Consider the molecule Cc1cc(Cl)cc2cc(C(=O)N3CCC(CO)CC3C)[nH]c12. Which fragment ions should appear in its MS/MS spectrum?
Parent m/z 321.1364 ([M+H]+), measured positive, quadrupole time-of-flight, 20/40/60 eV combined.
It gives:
ions <- data.frame(mz = c(95.086, 130.123, 137.016, 138.092, 156.103, 164.027, 192.022, 321.137),
  y = c(13, 100, 42, 11, 10, 20, 67, 28),
  ann = c("C7H11+", "C7H16NO+", NA, "C8H12NO+", "C8H14NO2+", "C9H7ClN+", "C10H7ClNO+", "C17H22ClN2O2+"))
CCS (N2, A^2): 180.4
